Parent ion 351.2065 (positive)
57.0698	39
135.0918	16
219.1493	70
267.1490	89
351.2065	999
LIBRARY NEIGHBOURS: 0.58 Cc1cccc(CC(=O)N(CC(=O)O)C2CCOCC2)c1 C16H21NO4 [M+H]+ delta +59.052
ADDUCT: [M+H]+
FORMULA: C22H26N2O2
FRAGMENTS: 267.1490 C17H19N2O+; 219.1493 C13H19N2O+; 57.0698 C4H9+
SMILES: Cc1cccc(CC(=O)Nc2ccc3c(c2)N(C(=O)C(C)(C)C)CC3)c1
INSTRUMENT: Orbitrap ID-X
COLLISION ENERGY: NCE 20%
